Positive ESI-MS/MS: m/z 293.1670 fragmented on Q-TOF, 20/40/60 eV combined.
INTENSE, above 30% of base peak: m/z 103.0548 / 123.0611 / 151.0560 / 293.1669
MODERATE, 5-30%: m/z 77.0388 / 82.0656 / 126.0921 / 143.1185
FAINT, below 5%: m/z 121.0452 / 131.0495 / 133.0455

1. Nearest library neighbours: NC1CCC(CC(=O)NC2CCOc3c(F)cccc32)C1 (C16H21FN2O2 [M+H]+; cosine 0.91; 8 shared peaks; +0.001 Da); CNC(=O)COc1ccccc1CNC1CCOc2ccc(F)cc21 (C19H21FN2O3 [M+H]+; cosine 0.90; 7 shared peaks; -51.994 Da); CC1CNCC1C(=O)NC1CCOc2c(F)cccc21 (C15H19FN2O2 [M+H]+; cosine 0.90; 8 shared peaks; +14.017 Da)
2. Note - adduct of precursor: [M+H]+
3. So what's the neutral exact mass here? 292.1587
4. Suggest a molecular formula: C16H21FN2O2
5. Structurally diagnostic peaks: 77.0388 = phenyl
6. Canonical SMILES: O=C(CCC1CCNC1)NC1CCOc2c(F)cccc21
